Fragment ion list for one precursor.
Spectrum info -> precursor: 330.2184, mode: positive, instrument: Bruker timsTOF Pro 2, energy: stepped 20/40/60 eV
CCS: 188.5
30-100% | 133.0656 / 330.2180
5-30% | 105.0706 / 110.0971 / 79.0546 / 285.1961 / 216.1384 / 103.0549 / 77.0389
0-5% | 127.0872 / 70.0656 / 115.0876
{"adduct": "[M+H]+", "formula": "C19H27N3O2", "smiles": "CCc1ccc(C(=O)N2CCC(N3CCCC3C(N)=O)CC2)cc1"}
